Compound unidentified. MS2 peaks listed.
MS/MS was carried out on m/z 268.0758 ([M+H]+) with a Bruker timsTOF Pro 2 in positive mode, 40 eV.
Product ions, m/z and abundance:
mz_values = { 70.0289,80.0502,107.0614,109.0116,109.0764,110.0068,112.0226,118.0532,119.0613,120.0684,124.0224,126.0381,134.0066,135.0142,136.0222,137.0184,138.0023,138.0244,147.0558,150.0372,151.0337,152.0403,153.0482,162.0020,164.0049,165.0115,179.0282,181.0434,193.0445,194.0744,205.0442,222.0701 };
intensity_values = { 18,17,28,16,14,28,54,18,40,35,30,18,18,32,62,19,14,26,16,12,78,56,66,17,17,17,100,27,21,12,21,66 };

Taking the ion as [M+H]+, the neutral mass is 268.0758 - 1.0073 = 267.0685 Da.
We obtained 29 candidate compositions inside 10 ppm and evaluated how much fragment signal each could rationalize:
C6H8F3N7O2 -2.4 ppm, 88%
C11H13N3O3S +2.9 ppm, 100%
C7H12F2N5O2P -4.3 ppm, 93%
C9H10FN7S -6.4 ppm, 99%
C8H11F2N3O5 +6.9 ppm, 84%
Best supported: C11H13N3O3S, mass error +2.9 ppm, RDBE 7.
Product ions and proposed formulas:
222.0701 C10H12N3OS+, loss of formic acid (or H2O + CO) (CH2O2)
179.0282 C8H7N2OS+, loss of C3H7NO2
153.0482 C7H9N2S+, loss of C4H5NO3
152.0403 C7H8N2S+, loss of C4H6NO3
151.0337 C7H7N2S+, loss of C4H7NO3
136.0222 C7H6NS+, loss of C4H8N2O3
135.0142 C7H5NS+, loss of C4H9N2O3
Best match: 2-({1,3-dimethyl-1H-thieno[2,3-c]pyrazol-5-yl}formamido)propanoic acid (C11H13N3O3S), SMILES O=C(NC(C)C(=O)O)c1cc2c(C)nn(C)c2s1
